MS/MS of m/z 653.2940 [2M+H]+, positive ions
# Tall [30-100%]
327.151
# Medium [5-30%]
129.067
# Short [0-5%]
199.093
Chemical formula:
C19H19FN2O2
Structure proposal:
c1ccccc1CC(NC(=O)C1CCC(=O)N1)c1ccccc1F
What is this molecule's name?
N-[1-(2-fluorophenyl)-2-phenylethyl]-5-oxopyrrolidine-2-carboxamide
MS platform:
Bruker timsTOF Pro 2
Collision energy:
20 eV
CCS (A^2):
243.4
